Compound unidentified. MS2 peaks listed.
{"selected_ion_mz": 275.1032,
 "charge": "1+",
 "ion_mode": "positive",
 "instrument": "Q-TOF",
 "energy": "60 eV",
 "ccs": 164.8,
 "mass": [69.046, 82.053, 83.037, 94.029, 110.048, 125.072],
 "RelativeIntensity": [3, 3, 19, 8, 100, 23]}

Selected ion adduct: [M+H]+. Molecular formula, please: C14H14N2O4. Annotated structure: COc1ccc(C(=O)Nc2cnccc2OC)c(O)c1.
